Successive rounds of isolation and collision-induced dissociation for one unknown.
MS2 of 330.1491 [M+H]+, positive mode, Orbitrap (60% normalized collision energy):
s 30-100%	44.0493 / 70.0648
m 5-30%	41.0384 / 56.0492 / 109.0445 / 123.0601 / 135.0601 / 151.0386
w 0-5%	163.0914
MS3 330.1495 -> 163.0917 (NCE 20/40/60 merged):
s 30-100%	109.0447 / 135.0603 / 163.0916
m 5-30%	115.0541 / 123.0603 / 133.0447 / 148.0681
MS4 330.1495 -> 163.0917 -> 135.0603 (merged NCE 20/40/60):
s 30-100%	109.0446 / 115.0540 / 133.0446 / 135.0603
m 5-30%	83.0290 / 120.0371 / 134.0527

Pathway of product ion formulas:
C19H21FNO3+ -(C8H9NO3)-> C11H12F+ -(C2H4)-> C9H8F+
{"formula": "C19H20FNO3", "class": "Piperidines / Phenylpiperidines", "name": "paroxetine", "smiles": "Fc1ccc(C2CCNCC2COc2ccc3c(c2)OCO3)cc1"}
